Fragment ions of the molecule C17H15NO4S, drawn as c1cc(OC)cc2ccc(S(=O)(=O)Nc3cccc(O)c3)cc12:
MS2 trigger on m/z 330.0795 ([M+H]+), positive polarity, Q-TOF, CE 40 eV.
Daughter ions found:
strong (>30%): 157.0651 108.0445 124.0402
medium (5-30%): 145.0637 142.0416 173.0600 81.0350 172.0065 127.0516 68.0142 127.0569 205.0309 149.0943
weak (<5%): 142.0483 125.0509
